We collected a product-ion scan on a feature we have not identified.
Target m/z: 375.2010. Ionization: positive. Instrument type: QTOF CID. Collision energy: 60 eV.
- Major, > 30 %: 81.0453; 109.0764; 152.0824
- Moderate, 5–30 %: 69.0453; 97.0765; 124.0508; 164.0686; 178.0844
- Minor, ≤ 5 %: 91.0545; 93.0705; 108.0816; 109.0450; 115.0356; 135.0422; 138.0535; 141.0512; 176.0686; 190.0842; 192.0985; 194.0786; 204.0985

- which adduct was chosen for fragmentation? [M+H]+
- Proposed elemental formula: C17H25F3N4O2
- Assigned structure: CCn1cc(CNC(=O)N2CCC(C(F)(F)F)C3(CCOCC3)C2)cn1
